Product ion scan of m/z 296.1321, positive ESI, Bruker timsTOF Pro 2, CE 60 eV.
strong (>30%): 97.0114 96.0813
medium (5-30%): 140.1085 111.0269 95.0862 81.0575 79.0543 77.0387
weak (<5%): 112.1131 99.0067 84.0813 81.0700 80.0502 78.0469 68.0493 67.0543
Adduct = [M+H]+
Fragments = 140.1085 C8H14NO+, 111.0269 C6H7S+, 97.0114 C5H5S+, 96.0813 C6H10N+, 77.0387 C6H5+
Formula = C15H21NO3S
Smiles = O=C(O)CCC1CCCN(C(=O)CCc2ccsc2)C1
